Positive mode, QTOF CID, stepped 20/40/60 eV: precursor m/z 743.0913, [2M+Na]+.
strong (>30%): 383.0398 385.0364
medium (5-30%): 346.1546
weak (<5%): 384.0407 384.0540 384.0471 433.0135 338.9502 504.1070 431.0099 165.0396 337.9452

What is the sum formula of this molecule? C18H14ClFN2OS
Unsaturation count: 12
Which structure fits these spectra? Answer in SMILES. O=C(NCCc1csc(-c2ccccc2)n1)c1cccc(Cl)c1F
